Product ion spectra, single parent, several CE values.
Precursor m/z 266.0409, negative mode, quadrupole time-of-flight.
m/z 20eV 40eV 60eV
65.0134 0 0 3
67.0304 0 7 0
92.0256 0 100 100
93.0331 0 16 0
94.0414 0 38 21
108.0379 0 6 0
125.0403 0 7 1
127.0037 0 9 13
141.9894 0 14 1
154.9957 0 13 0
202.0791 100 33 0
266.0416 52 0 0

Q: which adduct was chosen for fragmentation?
[M-H]-
Fragment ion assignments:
127.0037 C6H4FS-; 94.0414 C4H4N3-; 92.0256 C4H2N3-
Anyone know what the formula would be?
C11H10FN3O2S
Structural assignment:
c1(NS(=O)(=O)c2cccc(F)c2C)ncccn1
